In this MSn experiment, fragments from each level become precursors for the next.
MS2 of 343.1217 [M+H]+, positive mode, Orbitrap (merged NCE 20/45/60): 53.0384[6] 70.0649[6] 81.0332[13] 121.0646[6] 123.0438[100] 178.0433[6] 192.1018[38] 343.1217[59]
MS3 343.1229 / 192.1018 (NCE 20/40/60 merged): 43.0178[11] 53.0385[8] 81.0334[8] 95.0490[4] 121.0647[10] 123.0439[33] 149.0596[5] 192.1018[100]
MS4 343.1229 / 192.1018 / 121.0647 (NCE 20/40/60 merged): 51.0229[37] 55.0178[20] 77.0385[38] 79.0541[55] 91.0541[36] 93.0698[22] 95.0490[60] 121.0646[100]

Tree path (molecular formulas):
C17H19N4O2S+, minus C6H5N3S gives C11H14NO2+
Formula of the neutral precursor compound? C17H18N4O2S. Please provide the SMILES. Cc1cc(C(=O)N2CCN(c3ncnc4ccsc34)CC2)c(C)o1. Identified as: 1-(2,5-dimethylfuran-3-carbonyl)-4-{thieno[3,2-d]pyrimidin-4-yl}piperazine.
